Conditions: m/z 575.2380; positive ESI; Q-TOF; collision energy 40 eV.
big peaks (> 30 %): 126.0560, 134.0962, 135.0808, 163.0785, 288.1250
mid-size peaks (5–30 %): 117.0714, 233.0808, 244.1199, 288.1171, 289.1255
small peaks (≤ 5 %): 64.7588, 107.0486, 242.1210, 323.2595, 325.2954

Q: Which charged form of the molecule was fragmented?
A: [2M+H]+
Q: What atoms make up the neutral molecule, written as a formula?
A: C16H17NO4
Q: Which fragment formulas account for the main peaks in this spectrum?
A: 288.1250 C16H18NO4+; 163.0785 C10H11O2+; 135.0808 C9H11O+; 134.0962 C9H12N+; 126.0560 C6H8NO2+
Q: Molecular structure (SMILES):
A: CCC(NC(=O)c1coc(C)c1)(C(=O)O)c1ccccc1
Q: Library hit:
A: 2-[(5-methylfuran-3-yl)formamido]-2-phenylbutanoic acid
